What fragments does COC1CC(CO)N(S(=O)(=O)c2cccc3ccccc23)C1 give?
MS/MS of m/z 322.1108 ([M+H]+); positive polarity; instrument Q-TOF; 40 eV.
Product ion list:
Product m/z, intensity
80.051, 3
82.066, 8
100.076, 3
114.093, 2
127.055, 100
143.050, 3
155.061, 6
175.022, 3
CCS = 165.0
